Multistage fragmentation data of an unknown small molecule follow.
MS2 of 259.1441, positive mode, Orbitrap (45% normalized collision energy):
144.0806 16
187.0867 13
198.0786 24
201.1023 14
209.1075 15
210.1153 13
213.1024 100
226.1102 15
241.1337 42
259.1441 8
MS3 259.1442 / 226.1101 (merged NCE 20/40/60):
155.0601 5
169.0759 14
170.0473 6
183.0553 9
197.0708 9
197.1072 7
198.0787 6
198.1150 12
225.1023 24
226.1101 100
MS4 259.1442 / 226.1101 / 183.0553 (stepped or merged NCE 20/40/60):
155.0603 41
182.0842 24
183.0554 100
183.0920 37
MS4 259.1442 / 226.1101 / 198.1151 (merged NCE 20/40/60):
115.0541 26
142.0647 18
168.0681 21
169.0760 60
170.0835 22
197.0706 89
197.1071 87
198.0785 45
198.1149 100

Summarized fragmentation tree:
C15H19N2O2+, minus CH5O gives C14H14N2O+, minus C3H7 gives C11H7N2O+
C15H19N2O2+, minus CH5O gives C14H14N2O+, minus CO gives C13H14N2+
{"adduct": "[M+H]+", "formula": "C15H18N2O2", "smiles": "COc1cccc2c(N3CCCC(O)C3)nccc12"}
